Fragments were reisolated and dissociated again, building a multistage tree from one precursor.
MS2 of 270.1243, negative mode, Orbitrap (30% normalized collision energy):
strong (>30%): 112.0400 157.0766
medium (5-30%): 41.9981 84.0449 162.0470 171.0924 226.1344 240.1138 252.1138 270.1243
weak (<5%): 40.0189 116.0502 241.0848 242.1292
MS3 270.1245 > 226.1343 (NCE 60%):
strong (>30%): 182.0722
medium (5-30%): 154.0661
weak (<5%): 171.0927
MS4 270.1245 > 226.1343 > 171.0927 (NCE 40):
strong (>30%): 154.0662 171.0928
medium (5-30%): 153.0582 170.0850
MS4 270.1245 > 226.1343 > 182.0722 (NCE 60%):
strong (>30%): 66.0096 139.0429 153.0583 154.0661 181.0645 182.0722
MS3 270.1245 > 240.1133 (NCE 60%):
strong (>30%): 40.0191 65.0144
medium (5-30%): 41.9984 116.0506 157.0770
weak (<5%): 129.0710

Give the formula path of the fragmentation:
C15H16N3O2- -(CO2)-> C14H16N3- -(C3H5N)-> C11H11N2-
C15H16N3O2- -(CO2)-> C14H16N3- -(C3H8)-> C11H8N3-
C15H16N3O2- -(CH2O)-> C14H14N3O-
Q: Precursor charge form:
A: [M-H]-
Q: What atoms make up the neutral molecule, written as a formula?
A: C15H17N3O2
Q: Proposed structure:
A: Cc1ccc(-c2cc(C(=O)NC3(CO)CC3)[nH]n2)cc1
